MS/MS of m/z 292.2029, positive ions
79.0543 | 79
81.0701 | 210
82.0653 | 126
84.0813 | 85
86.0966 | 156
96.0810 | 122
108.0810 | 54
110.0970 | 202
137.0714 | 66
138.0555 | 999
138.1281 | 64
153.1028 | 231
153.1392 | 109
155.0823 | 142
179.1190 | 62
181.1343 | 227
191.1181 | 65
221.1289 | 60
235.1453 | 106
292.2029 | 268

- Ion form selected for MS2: [M+H]+
- What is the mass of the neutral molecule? 291.1947
- Which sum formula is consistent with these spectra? C16H25N3O2
- Assigned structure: CCN1CCC2CCC(C1)N2C(=O)c1cc(C(C)C)on1
- Name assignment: 3-ethyl-9-[5-(propan-2-yl)-1,2-oxazole-3-carbonyl]-3,9-diazabicyclo[4.2.1]nonane
- Instrument: Bruker timsTOF Pro 2
- CE: 40 eV
